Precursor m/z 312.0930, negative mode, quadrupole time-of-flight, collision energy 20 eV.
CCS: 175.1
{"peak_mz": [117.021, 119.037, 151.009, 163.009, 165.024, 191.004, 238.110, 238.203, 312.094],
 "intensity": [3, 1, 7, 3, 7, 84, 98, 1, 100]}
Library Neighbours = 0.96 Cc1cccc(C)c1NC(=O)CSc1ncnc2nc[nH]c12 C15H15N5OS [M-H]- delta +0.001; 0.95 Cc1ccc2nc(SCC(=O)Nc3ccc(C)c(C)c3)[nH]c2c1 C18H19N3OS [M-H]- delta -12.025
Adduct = [M-H]-
Formula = C15H15N5OS
Fragments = 191.004 C7H3N4OS-; 165.024 C6H5N4S-; 151.009 C5H3N4S-
Smiles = c12[nH]cnc1ncnc2SCC(=O)Nc1cc(C)cc(C)c1
